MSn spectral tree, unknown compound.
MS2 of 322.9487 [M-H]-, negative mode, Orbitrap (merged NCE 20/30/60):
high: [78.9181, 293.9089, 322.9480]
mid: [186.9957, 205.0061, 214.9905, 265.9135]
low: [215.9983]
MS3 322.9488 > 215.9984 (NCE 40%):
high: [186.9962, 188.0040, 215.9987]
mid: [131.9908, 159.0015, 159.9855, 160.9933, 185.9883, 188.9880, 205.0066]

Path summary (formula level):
C12H8BrN2O2S- -(C2H4Br)-> C10H4N2O2S-
1. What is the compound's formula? C12H9BrN2O2S
2. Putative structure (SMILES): CCOc1c(Br)ccc2c1sc1nc[nH]c(=O)c12
